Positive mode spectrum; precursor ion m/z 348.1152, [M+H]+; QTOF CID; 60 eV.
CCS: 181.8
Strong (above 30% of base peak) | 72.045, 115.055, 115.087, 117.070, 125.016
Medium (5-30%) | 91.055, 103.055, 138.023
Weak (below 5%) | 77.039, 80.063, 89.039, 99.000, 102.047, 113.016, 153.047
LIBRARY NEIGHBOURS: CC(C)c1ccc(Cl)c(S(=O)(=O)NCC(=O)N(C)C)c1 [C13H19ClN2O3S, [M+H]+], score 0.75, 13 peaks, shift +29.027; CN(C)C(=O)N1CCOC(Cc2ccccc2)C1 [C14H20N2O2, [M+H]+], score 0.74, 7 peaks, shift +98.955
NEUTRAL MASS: 347.1070
CANDIDATE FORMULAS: C14H22ClN3O3S (+2.5 ppm), C10H20F3N5OS2 (+5.1 ppm), C17H15F6N (-8.5 ppm), C10H18FN9S2 (-9.0 ppm), C10H24Cl2N5O2P (+10.0 ppm); 85 CHNOPSFCl formulas within 10 ppm
FORMULA: C14H22ClN3O3S
NAME: 1-{2-[2-chloro-5-(propan-2-yl)benzenesulfonamido]ethyl}-3,3-dimethylurea
SMILES: C(=O)(NCCNS(=O)(=O)c1cc(C(C)C)ccc1Cl)N(C)C
